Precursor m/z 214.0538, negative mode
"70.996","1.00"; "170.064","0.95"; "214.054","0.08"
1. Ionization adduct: [M-H]-
2. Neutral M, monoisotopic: 215.0616
3. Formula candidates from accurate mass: C7H15F2NS2 (-1.5 ppm), C10H6FN5 (+1.6 ppm), C9H13NO3S (-2.5 ppm); 5 CHNOPSFCl formulas within 5 ppm
4. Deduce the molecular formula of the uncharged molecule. C9H13NO3S
5. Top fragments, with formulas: 170.064 C8H12NOS-
6. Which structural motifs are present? carboxylic acid; methoxy; thiazole
7. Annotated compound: 2-(2-methoxypropan-2-yl)-4-methyl-1,3-thiazole-5-carboxylic acid
8. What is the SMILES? COC(C)(C)c1nc(C)c(C(=O)O)s1
9. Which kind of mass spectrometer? Orbitrap ID-X
10. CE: stepped or merged NCE 15/20/60
